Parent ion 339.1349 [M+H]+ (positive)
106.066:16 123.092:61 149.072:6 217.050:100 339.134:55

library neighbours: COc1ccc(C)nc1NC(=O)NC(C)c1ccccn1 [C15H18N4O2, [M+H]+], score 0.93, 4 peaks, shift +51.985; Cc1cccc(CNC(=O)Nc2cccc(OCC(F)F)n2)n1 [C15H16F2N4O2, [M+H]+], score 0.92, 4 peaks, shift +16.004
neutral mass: 338.1267
formula: C19H18N2O4
fragments: 217.050 C12H9O4+, 149.072 C8H9N2O+, 123.092 C7H11N2+, 106.066 C7H8N+
smiles: N(CCc1ccccn1)C(=O)Cc1cc(=O)oc2cc(OC)ccc12
name: 2-(7-methoxy-2-oxo-2H-chromen-4-yl)-N-[2-(pyridin-2-yl)ethyl]acetamide
instrument: Bruker timsTOF Pro 2
collision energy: 20 eV
ccs: 181.4
